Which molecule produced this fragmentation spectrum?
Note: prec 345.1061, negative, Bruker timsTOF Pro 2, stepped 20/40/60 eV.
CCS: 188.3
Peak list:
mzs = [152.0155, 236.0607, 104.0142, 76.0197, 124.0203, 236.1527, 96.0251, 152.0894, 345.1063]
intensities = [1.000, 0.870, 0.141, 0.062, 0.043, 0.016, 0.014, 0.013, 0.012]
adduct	[M-H]-
formula	C18H16F2N2O3
smiles	O=C1CCC(C(=O)Nc2ccc(OCc3cccc(F)c3)c(F)c2)N1
